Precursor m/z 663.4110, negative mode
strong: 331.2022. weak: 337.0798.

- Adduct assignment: [2M-H]-
- From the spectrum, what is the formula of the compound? C19H28N2O3
- Product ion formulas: 331.2022 C19H27N2O3-
- Instrument: Bruker timsTOF Pro 2
- CE: 20 eV
- Collision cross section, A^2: 261.9
